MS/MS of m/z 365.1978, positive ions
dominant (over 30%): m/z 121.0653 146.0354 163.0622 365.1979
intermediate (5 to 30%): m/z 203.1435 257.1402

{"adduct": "[M+H]+", "candidate_formulas": "C21H24N4O2 (+1.6 ppm), C16H25ClN8 (+4.0 ppm), C17H30ClFN2O3 (-6.5 ppm); 50 CHNOPSFCl formulas within 10 ppm", "formula": "C21H24N4O2", "smiles": "C1CCCC(CNC(=O)c2cnn3cccnc23)(c2ccc(OC)cc2)C1", "instrument": "Bruker timsTOF Pro 2", "collision_energy": "20 eV", "ccs": "188.8"}
